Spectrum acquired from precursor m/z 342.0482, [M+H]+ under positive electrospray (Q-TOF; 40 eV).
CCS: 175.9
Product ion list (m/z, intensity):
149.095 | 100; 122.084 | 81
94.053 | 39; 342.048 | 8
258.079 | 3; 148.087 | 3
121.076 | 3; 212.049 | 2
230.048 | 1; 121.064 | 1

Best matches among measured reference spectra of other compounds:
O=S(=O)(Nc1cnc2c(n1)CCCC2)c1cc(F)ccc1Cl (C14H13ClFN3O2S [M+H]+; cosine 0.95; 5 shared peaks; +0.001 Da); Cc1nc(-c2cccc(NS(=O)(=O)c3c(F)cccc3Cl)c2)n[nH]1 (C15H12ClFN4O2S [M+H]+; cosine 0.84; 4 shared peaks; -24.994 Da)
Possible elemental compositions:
C14H13ClFN3O2S (+2.4 ppm), C10H11F4N5S2 (+5.1 ppm), C8H18Cl2FN3O4S (+8.8 ppm); 106 CHNOPSFCl formulas within 10 ppm
Provide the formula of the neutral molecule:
C14H13ClFN3O2S
Calculated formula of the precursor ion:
C14H14ClFN3O2S+
What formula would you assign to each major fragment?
148.087 C8H10N3+, 122.084 C7H10N2+, 94.053 C5H6N2+
Common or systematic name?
2-chloro-6-fluoro-N-(5,6,7,8-tetrahydroquinoxalin-2-yl)benzene-1-sulfonamide
Q: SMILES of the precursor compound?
O=S(=O)(Nc1cnc2c(n1)CCCC2)c1c(F)cccc1Cl
